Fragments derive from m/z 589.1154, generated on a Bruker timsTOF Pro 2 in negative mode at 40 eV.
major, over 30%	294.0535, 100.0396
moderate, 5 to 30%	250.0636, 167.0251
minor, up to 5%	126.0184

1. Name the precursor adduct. [2M-H]-
2. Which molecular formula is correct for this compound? C14H14ClNO4
3. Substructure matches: carboxylic acid; amide; benzene ring; aryl chloride
4. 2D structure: C1CC1(NC(=O)C1COc2ccc(Cl)cc2C1)C(=O)O
